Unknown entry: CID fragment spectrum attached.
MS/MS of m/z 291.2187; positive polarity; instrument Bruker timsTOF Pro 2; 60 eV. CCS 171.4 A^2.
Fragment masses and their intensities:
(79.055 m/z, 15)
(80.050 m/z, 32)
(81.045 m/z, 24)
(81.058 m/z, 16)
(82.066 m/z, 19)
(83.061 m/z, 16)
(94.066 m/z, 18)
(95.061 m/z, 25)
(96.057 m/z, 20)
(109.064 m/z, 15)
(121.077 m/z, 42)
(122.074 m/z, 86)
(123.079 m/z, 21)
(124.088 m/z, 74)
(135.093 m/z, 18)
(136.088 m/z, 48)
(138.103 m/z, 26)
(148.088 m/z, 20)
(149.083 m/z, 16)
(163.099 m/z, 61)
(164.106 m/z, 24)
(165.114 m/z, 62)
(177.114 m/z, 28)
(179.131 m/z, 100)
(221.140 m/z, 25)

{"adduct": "[M+H]+", "formula": "C16H26N4O", "smiles": "CCc1nnc(N2CCOCC(C3CCC3)C2)nc1CC"}
